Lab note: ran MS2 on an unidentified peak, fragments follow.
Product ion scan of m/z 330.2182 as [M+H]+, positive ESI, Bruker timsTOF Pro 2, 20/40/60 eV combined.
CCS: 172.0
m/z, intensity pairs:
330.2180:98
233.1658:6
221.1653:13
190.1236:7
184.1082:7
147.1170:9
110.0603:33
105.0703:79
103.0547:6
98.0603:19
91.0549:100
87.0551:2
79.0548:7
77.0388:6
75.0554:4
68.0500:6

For [M+H]+ the neutral molecule weighs 330.2182 - 1.0073 = 329.2109.
Accurate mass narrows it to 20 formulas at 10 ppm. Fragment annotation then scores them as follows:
C16H28FN3O3 -1.7 ppm, 94%
C19H27N3O2 +1.8 ppm, 100%
C12H24FN9O +6.5 ppm, 100%
Parsimony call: C19H27N3O2 (+1.8 ppm, RDBE 8) beats C12H24FN9O, which covers the fragments equally but needs more heteroatom kinds.
Working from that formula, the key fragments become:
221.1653 C13H21N2O+, loss of C6H7NO
184.1082 C8H14N3O2+, loss of C11H14
147.1170 C11H15+, loss of C8H13N3O2
110.0603 C6H8NO+, loss of C13H20N2O
105.0703 C8H9+, loss of C11H19N3O2
98.0603 C5H8NO+, loss of C14H20N2O
79.0548 C6H7+, loss of C13H21N3O2
Candidate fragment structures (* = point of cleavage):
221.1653 *N(C)C(=O)NC(C)C(C)(C)c1ccccc1
184.1082 *NC(=O)N(C)Cc1c(C)noc1C
147.1170 *C(C)C(C)(C)c1ccccc1
110.0603 *Cc1c(C)noc1C
Hence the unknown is C(=O)(NC(C)C(C)(C)c1ccccc1)N(C)Cc1c(C)noc1C, corresponding to C19H27N3O2.
Stereochemistry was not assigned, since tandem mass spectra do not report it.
